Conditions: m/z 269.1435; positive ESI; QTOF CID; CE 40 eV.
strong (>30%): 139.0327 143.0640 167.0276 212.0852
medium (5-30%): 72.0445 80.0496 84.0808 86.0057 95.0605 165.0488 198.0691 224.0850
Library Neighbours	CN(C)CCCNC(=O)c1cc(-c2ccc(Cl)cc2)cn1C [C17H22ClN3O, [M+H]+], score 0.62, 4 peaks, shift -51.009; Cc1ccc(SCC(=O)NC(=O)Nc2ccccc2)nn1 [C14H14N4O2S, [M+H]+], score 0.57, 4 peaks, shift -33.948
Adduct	[M+H]+
Formula	C12H20N4OS
Fragments	212.0852 C9H14N3OS+; 167.0276 C7H7N2OS+; 143.0640 C6H11N2S+; 139.0327 C6H7N2S+; 84.0808 C5H10N+
Groups	amide; tertiary amine; piperazine; thiazole
Smiles	Cc1nc(N2CCN(C)CC2)sc1C(=O)N(C)C
